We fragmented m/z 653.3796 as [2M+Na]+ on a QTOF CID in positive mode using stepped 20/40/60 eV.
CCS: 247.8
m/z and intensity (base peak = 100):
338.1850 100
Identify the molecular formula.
C18H25N3O2
Assign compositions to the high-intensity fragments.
338.1850 C18H25N3NaO2+
